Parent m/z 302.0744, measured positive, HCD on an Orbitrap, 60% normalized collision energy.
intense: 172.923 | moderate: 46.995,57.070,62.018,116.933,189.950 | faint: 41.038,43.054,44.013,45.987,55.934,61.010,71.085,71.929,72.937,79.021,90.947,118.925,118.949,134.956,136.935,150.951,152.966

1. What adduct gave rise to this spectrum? [M+H]+
2. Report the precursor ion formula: C13H21BrNO2+
3. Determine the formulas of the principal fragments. 189.950 C5H5BrNO2+; 172.923 C5H2BrO2+; 57.070 C4H9+
4. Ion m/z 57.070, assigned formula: C4H9+
5. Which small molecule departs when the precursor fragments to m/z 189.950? C8H16
6. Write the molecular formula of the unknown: C13H20BrNO2
7. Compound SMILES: CC(C)CCCC(C)NC(=O)c1ccc(Br)o1
